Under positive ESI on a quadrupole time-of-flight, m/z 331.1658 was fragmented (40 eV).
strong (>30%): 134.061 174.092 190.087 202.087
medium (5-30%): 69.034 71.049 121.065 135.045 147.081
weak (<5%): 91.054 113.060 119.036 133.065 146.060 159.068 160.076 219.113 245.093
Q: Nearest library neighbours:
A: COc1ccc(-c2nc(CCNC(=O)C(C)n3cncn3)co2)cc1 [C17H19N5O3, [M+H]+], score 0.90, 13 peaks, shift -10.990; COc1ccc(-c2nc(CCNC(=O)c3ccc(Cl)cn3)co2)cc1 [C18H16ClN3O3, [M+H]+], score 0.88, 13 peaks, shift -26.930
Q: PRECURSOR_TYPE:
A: [M+H]+
Q: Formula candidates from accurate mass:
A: C11H22N8O2S (-0.4 ppm), C13H25F3N2O2S (-1.1 ppm), C18H22N2O4 (+1.7 ppm), C21H21F3 (-3.1 ppm), C10H26N4O6S (+3.7 ppm); 48 CHNOPSFCl formulas within 10 ppm
Q: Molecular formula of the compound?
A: C18H22N2O4
Q: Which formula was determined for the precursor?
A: C18H23N2O4+
Q: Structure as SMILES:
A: COc1ccc(-c2nc(CCNC(=O)CC3CCCO3)co2)cc1
